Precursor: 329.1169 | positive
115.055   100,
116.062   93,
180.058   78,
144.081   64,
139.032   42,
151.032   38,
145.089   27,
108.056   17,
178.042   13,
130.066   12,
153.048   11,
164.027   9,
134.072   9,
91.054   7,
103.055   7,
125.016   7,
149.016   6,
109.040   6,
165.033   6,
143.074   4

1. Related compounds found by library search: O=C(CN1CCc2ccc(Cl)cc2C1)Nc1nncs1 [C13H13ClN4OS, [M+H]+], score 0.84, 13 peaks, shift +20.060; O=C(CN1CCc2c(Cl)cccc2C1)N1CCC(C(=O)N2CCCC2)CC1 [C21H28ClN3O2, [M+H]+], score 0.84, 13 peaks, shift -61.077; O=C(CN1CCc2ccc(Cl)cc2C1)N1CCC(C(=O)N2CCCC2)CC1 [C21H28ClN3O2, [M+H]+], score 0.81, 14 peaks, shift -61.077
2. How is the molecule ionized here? [M+H]+
3. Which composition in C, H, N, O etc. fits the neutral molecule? C17H17ClN4O
4. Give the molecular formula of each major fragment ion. 180.058 C10H11ClN+, 144.081 C10H10N+, 139.032 C8H8Cl+, 116.062 C9H8+, 115.055 C9H7+
5. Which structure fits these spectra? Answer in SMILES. Cn1cc(-c2cc(CN3CCc4c(Cl)cccc4C3)on2)cn1
6. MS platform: Bruker timsTOF Pro 2
7. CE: 60 eV
8. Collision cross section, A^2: 183.8
